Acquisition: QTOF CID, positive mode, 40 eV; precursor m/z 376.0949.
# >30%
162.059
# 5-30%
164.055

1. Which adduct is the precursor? [M+H]+
2. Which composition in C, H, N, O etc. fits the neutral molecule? C15H16F3N3O3S
3. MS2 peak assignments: 162.059 C6H12NO2S+
4. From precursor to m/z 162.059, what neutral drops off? C9H5F3N2O
5. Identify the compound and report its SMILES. c1cc(-c2noc(CN(C)C3CCS(=O)(=O)C3)n2)ccc1C(F)(F)F
